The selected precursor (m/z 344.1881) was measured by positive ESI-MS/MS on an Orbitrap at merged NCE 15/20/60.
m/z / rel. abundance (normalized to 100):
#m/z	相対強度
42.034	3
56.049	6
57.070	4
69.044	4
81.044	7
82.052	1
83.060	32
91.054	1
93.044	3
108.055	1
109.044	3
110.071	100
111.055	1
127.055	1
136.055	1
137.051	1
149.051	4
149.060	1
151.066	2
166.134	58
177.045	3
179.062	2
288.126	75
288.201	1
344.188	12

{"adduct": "[M+H]+", "neutral_mass": "343.1808", "precursor_ion": "C18H23FN5O+", "fragments": "288.126 C14H15FN5O+, 166.134 C9H16N3+, 110.071 C5H8N3+", "neutral_losses": "C4H8 (butene) to 288.126", "diagnostic_ions": "109.044 = fluorobenzyl, 57.070 = butyl cation", "formula": "C18H22FN5O", "rdbe": "10", "groups": "aniline nitrogen, benzene ring, pyrazole, aryl fluoride", "smiles": "Cc1cc(-c2noc(C(C)Nc3cnn(C(C)(C)C)c3)n2)ccc1F"}
